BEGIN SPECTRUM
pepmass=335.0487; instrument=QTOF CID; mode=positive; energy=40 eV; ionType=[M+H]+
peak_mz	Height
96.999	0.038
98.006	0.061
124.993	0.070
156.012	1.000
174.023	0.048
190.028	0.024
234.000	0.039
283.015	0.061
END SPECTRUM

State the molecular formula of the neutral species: C13H10F4N2O2S. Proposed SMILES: COCc1nc(C(=O)Nc2cc(C(F)(F)F)ccc2F)cs1.
